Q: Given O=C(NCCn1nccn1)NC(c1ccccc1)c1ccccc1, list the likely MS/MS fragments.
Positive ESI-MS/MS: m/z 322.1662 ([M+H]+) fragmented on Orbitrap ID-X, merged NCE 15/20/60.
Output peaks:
Small (<5%): 44.0493 [C2H6N+]. Medium (5-30%): 113.0819 [C4H9N4+]; 152.0616; 165.0696 [C13H9+]; 166.0774 [C13H10+]. Large (>30%): 167.0854 [C13H11+].
